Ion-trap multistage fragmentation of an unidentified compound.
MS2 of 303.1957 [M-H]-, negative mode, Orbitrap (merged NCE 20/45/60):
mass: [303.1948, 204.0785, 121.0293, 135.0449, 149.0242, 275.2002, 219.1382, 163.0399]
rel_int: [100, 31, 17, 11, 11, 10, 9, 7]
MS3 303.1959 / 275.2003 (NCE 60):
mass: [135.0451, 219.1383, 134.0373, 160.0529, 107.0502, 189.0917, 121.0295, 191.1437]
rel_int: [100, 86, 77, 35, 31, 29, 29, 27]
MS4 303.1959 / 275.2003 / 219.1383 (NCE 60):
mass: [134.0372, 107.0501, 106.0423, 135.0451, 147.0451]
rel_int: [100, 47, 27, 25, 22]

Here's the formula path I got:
C19H27O3-, minus CO gives C18H27O2-, minus C4H8 gives C14H19O2-
Question: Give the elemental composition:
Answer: C19H28O3
Question: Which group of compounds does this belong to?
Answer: Lipids and lipid-like molecules > Prenol lipids > Quinone and hydroquinone lipids
Question: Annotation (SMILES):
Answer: C(Cc1cc(O)c(CCCCCCC)c(C=O)c1O)=C(C)C
Question: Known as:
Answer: Flavoglaucin
